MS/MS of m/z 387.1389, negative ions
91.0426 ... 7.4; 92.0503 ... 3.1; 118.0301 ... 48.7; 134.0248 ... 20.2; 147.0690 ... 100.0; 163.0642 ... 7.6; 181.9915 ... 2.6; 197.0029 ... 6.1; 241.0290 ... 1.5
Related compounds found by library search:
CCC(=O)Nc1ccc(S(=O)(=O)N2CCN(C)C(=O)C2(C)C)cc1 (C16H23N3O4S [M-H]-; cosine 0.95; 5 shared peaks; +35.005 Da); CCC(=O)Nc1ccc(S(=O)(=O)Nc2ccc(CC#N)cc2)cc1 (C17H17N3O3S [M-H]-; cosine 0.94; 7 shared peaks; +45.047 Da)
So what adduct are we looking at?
[M-H]-
Determine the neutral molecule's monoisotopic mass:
388.1457
Neutral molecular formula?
C20H24N2O4S
Peak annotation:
147.0690 C9H9NO-; 118.0301 C7H4NO-; 92.0503 C6H6N-; 91.0426 C6H5N-
Groups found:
amide; alcohol; sulfonamide; benzene ring
Structure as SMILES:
CCC(=O)Nc1ccc(S(=O)(=O)N(CCO)C2CCc3ccccc32)cc1
Can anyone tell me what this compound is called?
N-{4-[(2,3-dihydro-1H-inden-1-yl)(2-hydroxyethyl)sulfamoyl]phenyl}propanamide
Instrument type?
Bruker timsTOF Pro 2
Energy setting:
60 eV
Collision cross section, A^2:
194.2
